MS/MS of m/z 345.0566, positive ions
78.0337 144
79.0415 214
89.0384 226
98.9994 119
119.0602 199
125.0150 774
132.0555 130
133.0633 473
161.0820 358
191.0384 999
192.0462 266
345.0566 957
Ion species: [M+H]+. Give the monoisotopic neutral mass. 344.0499. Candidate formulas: C16H13ClN4OS (-1.6 ppm), C10H12ClF3N4O4 (-1.7 ppm), C18H14Cl2N2O (+2.9 ppm), C9H10ClFN10S (+2.9 ppm), C12H14FN4O3PS (-4.4 ppm); 64 CHNOPSFCl formulas within 5 ppm. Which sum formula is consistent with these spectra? C16H13ClN4OS. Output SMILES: Cn1c(SCC(=O)c2ccc(Cl)cc2)nnc1-c1cccnc1. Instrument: Orbitrap ID-X, MSn scans merged into one pseudo-MS2. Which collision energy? stepped or merged NCE 20/40/45/60.
